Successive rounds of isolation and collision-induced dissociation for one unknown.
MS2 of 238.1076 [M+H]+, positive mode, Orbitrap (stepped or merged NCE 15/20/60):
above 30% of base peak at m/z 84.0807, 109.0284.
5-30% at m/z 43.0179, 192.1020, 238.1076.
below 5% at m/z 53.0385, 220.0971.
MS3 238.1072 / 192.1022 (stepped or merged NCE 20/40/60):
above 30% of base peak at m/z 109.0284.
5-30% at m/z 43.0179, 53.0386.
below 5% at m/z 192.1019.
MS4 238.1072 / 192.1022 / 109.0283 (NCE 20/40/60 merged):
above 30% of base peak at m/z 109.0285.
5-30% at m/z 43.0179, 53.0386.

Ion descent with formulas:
C12H16NO4+, minus CH2O2 gives C11H14NO2+, minus C5H9N gives C6H5O2+
Q: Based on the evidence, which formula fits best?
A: C12H15NO4
Q: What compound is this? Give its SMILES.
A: Cc1occc1C(=O)NC1(C(=O)O)CCCC1
